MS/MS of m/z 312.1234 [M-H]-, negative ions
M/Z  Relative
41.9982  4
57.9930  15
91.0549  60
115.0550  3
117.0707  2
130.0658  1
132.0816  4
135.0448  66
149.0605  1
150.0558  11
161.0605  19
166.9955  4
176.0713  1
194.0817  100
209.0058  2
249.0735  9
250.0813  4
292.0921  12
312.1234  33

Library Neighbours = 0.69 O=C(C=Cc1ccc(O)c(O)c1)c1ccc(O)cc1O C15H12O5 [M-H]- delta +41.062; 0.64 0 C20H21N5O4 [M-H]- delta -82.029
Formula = C18H19NO4
Rdbe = 10
Class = Phenylpropanoic acids
Smiles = O=C(O)C(Cc1ccccc1)CN(O)C(=O)Cc1ccccc1
Name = CPA inhibitor
Instrument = Orbitrap ID-X
Collision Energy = stepped or merged NCE 15/20/60
